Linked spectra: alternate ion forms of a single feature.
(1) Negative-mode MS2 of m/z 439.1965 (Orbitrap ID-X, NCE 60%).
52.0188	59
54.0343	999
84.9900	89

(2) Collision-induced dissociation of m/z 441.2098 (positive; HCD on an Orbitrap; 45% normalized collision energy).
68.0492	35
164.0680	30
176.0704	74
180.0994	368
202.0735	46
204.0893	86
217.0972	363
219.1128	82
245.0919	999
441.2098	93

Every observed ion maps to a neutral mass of 440.2038 from 439.1965 as [M-H]-, 440.2025 from 441.2098 as [M+H]+.
{"formula": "C21H27F3N4O3", "fragments": "from the [M-H]- precursor, 54.0343 C3H4N-, 52.0188 C3H2N-", "smiles": "COc1ccc(OC)c(-c2cc(C(=O)NCC3CCN(CC(F)(F)F)CC3)n(C)n2)c1"}
